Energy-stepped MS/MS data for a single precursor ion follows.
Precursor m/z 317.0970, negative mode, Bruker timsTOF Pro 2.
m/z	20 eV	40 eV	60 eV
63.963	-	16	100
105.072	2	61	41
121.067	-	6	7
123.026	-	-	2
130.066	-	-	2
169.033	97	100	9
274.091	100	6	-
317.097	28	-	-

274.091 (C15H16NO2S-) dominates at low energy and 63.963 (O2S-) at high energy.
adduct	[M-H]-
fragments	274.091 C15H16NO2S-, 169.033 C8H9O2S-, 105.072 C8H9-, 63.963 O2S-
formula	C16H18N2O3S
smiles	Cc1ccc(C)c(S(=O)(=O)NC(C(N)=O)c2ccccc2)c1
